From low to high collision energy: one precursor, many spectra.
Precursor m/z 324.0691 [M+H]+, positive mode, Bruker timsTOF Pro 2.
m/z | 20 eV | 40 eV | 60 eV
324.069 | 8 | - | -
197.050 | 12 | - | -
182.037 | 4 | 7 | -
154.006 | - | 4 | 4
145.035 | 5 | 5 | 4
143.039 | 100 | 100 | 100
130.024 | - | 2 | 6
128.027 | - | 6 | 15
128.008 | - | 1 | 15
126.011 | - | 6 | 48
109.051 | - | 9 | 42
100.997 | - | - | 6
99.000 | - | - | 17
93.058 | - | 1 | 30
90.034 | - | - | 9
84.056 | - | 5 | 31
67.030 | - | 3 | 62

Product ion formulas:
197.050 C7H9N4OS+; 143.039 C4H7N4S+; 128.027 C6H7ClN+; 126.011 C6H5ClN+; 109.051 C4H5N4+; 93.058 C6H7N+
What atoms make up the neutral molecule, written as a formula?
C13H14ClN5OS
Candidate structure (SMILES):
Nc1cc(N)nc(SCCC(=O)Nc2ccccc2Cl)n1
What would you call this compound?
N-(2-chlorophenyl)-3-[(4,6-diaminopyrimidin-2-yl)sulfanyl]propanamide
